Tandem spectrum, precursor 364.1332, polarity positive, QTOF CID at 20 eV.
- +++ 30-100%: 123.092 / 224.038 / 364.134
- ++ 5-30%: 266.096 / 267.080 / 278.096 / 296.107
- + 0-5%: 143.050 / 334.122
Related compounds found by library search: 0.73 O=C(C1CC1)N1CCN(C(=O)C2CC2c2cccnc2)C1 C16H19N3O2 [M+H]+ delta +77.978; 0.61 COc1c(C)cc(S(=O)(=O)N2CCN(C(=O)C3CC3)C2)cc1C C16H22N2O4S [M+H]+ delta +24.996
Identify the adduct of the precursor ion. [M+H]+
Monoisotopic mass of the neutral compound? 363.1253
Neutral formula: C17H21N3O4S
Which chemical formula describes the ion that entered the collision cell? C17H22N3O4S+
What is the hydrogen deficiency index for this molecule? 9
Give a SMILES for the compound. NS(=O)(=O)c1cc(C(=O)N2CCN(C(=O)C3CC3)C2)cc2c1CCC2
